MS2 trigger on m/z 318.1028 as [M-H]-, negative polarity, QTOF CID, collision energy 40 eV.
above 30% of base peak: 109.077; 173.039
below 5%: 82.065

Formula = C14H17N5O2S
Precursor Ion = C14H16N5O2S-
Fragments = 173.039 C6H9N2O2S-, 109.077 C6H9N2-
Groups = aniline nitrogen; sulfonamide; benzene ring; imidazole; pyrazole
Smiles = Cc1nc2cc(NS(=O)(=O)c3cnn(C(C)C)c3)ccc2[nH]1
